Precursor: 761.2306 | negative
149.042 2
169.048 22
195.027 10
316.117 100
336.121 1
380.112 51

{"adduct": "[2M-H]-", "formula": "C19H18F3NO4", "fragments": "195.027 C10H5F2O2-, 169.048 C9H7F2O-", "smiles": "O(CC(F)(F)F)c1cccc(CC(=O)Nc2cccc(C(C)C(=O)O)c2)c1", "instrument": "Bruker timsTOF Pro 2", "collision_energy": "stepped 20/40/60 eV", "ccs": "260.0"}
